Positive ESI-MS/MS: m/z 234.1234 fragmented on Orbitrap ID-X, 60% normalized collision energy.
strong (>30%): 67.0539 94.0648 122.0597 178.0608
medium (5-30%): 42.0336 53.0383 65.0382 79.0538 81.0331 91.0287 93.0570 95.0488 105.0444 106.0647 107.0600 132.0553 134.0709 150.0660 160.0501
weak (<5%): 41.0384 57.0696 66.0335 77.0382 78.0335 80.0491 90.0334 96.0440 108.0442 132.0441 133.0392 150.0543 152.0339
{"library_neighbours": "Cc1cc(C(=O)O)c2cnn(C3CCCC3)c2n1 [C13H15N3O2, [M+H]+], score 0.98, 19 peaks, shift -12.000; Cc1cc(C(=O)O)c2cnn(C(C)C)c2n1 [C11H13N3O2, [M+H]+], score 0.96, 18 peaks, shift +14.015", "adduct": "[M+H]+", "formula": "C12H15N3O2", "groups": "carboxylic acid; pyridine; pyrazole", "smiles": "CCC(C)n1ncc2c(C(=O)O)cc(C)nc21"}
